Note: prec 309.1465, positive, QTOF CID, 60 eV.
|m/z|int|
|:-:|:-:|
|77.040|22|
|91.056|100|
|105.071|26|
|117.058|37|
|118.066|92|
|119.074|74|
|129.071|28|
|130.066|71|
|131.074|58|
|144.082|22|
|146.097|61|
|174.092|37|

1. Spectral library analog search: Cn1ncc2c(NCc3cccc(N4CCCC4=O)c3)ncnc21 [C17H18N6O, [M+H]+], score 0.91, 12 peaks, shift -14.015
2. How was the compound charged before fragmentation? [M+H]+
3. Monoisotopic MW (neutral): 308.1386
4. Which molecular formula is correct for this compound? C16H16N6O
5. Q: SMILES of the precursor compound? O=C1CCCN1c1cccc(CNc2ncnc3[nH]ncc23)c1
